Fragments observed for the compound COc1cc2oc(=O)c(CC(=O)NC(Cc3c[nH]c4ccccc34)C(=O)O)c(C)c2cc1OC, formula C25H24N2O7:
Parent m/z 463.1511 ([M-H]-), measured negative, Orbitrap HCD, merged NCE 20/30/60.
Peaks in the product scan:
strong (>30%): 203.082 [C11H11N2O2-] 116.050 [C8H6N-]
medium (5-30%): 142.065 [C10H8N-] 74.024 [C2H4NO2-] 203.033 [C11H7O4-] 239.082 229.061 [C12H9N2O3-]
